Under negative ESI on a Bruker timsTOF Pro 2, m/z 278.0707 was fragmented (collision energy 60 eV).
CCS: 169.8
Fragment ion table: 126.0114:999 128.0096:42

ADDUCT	[M-H]-
NEUTRAL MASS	279.0775
CANDIDATE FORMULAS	C5H16Cl2FN7O (+0.8 ppm), C13H14ClN3O2 (+1.9 ppm), C7H16ClF2N3O4 (-6.3 ppm), C8H16F3NO4S (+9.9 ppm); 31 CHNOPSFCl formulas within 10 ppm
FORMULA	C13H14ClN3O2
SMILES	Cc1noc(CCCC(=O)Nc2cccc(Cl)c2)n1
